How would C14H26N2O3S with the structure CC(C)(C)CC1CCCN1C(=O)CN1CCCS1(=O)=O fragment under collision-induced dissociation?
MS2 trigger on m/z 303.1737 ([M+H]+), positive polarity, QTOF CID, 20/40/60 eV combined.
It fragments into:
70.066 7 C4H8N+
134.028 100 C4H8NO2S+
136.025 6
179.049 21
191.049 11
303.174 87 C14H27N2O3S+
